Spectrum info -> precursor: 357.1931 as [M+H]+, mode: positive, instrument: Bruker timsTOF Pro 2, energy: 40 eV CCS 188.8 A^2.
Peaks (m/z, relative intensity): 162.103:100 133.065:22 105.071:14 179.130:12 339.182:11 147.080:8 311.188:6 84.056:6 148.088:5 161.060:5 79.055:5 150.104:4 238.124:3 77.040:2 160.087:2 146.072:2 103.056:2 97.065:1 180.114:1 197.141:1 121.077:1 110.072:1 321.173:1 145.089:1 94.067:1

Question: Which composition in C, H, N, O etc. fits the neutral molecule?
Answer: C19H24N4O3
Question: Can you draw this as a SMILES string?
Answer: Cn1cnnc1C1CC(O)C(CNC(=O)C2(Oc3ccccc3)CC2)C1
